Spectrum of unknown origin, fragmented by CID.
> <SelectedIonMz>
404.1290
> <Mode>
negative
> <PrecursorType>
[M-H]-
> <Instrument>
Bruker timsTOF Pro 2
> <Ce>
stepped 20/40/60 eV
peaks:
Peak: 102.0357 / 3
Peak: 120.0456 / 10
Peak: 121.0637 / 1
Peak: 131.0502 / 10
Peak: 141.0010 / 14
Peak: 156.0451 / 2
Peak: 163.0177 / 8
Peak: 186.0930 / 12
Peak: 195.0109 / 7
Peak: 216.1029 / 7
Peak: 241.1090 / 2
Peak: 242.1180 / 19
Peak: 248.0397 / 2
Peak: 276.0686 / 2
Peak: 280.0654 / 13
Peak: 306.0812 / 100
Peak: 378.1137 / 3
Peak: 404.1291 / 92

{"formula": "C19H23N3O5S", "smiles": "C#CC(NC(=O)c1cccc(S(=O)(=O)N2CCNC(=O)C2)c1)C1CCOCC1"}
